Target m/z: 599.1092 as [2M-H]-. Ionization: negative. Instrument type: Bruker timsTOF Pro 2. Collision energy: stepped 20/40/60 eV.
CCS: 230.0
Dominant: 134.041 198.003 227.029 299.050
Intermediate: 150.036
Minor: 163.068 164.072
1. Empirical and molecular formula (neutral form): C12H13FN2O4S
2. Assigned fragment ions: 227.029 C9H8FN2O2S-; 198.003 C8H5FNO2S-; 134.041 C8H5FN-
3. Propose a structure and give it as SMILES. C(C)(C(=O)O)N(C)S(=O)(=O)c1c(C)cc(F)cc1C#N
